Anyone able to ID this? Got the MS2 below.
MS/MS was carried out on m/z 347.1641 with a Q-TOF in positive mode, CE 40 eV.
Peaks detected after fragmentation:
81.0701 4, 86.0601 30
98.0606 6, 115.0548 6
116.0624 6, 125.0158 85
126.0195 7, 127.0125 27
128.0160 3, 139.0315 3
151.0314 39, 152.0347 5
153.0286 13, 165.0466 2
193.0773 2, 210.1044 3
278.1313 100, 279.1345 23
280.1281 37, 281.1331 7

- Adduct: [M+H]+
- So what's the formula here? C18H23ClN4O
- 2D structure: O=C(CCCn1cncn1)N1CCCCCC1c1ccc(Cl)cc1
